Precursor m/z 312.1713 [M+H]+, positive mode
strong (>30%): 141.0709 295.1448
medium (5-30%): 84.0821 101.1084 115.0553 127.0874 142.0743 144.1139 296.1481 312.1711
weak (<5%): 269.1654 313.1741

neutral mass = 311.1634
formula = C18H21N3O2
fragments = 295.1448 C18H19N2O2+, 141.0709 C11H9+, 127.0874 C6H11N2O+, 101.1084 C5H13N2+, 84.0821 C5H10N+
smiles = NC(=O)NC1CCN(C(=O)Cc2cccc3ccccc23)CC1
instrument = Bruker timsTOF Pro 2
collision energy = 20/40/60 eV combined
ccs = 173.5
